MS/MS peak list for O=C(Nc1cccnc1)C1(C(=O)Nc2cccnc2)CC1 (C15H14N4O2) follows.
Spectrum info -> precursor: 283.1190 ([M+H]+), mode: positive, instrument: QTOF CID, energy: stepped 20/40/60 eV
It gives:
+++ over 30%: 121.040 | ++ 5 to 30%: 95.061	189.067	283.120 | + up to 5%: 78.035	93.045
